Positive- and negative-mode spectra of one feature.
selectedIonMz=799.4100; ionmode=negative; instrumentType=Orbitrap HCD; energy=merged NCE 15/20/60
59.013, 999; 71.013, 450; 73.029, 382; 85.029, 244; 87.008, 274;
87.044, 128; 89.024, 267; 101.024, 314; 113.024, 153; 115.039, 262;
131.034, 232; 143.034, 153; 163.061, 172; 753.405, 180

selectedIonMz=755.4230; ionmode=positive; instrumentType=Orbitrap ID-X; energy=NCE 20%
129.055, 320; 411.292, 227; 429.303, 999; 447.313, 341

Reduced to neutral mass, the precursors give 754.4118 from 799.4100 as [M+HCOO]-; 754.4157 from 755.4230 as [M+H]+.
formula: C39H62O14
fragments: from the [M+HCOO]- precursor, 101.024 C4H5O3-, 87.008 C3H3O3-, 73.029 C3H5O2-, 71.013 C3H3O2-, 59.013 C2H3O2-
class: Steroids and steroid derivatives
name: 25(R)-3
smiles: CC1CCC2(OC1)OC1CC3C4CC(=O)C5CC(OC6OC(CO)C(O)C(O)C6OC6OC(C)C(O)C(O)C6O)CCC5(C)C4CCC3(C)C1(O)C2C
